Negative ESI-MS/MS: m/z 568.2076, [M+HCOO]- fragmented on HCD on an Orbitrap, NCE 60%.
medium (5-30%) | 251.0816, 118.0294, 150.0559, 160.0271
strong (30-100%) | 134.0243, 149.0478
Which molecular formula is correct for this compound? C31H29N3O5. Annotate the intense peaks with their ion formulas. 251.0816 C15H11N2O2-, 149.0478 C8H7NO2-, 134.0243 C7H4NO2-. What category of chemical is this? Diazanaphthalenes / Benzodiazines. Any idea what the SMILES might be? COc1ccc(C2Nc3cccc(O)c3C(=O)N2Cc2ccccc2)cc1COc1ccc(NC(C)=O)cc1.
